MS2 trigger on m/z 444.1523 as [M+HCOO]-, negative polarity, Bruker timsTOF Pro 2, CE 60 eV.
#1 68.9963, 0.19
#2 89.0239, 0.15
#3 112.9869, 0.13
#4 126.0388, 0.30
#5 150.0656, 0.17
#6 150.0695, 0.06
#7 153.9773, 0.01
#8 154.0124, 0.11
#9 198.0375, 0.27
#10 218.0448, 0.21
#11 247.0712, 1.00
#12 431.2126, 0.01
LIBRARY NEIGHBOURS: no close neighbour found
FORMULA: C20H22FN5OS
RDBE: 12
GROUPS: urea, benzene ring, imidazole, thiazole, aryl fluoride
SMILES: c1(-c2ccc(F)cc2)nc2c(s1)C(NC(=O)NC(C)c1nccn1C)CCC2
